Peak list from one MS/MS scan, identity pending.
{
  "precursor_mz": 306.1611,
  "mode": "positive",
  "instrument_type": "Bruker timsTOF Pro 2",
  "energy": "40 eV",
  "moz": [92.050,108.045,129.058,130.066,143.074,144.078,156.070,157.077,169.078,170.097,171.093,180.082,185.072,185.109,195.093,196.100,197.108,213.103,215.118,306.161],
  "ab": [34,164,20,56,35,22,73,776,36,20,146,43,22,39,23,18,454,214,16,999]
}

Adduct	[M+H]+
Formula	C19H19N3O
Smiles	c1ccc2c(N3CCC(OCc4ccncc4)C3)ccnc2c1
